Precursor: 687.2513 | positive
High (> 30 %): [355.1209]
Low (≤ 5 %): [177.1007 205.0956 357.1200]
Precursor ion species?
[2M+Na]+
Deduce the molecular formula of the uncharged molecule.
C16H20N4O2S
What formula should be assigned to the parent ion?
C32H40N8NaO4S2+
Which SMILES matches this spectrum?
CC(C(=O)Nc1nc2ccccc2s1)N1CCC(=O)N(C)CC1
Instrument:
Bruker timsTOF Pro 2
CE:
20/40/60 eV combined
Collision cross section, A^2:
244.9
